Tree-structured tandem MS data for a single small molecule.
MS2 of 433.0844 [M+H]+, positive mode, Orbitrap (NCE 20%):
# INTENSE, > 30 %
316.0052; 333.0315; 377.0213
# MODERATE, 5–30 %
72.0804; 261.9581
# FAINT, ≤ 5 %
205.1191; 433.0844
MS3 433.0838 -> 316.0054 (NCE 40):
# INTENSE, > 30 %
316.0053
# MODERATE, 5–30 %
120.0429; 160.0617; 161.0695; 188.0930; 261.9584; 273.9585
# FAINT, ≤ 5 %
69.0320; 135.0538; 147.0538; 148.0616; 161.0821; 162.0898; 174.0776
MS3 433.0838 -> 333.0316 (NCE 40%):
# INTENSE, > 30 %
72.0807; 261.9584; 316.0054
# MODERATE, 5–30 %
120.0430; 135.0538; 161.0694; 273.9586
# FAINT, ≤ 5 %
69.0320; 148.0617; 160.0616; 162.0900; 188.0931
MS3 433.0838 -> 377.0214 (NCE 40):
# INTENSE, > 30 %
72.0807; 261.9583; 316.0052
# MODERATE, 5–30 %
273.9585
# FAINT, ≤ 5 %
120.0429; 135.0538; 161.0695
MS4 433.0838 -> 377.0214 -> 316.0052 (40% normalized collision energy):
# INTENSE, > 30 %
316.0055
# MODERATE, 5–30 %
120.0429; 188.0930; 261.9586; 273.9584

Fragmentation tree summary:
C14H22IN6O2+ -(C5H11NO2)-> C9H11IN5+
C14H22IN6O2+ -(C5H8O2)-> C9H14IN6+
C14H22IN6O2+ -(C4H8)-> C10H14IN6O2+ -(CH3NO2)-> C9H11IN5+
Which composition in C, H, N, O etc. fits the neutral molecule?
C14H21IN6O2
Putative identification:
tert-Butyl (4-(4-amino-3-iodo-1H-pyrazolo[3,4-d]pyrimidin-1-yl)butyl)carbamate
Which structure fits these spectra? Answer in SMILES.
CC(C)(C)OC(=O)NCCCCn1nc(I)c2c(N)ncnc21
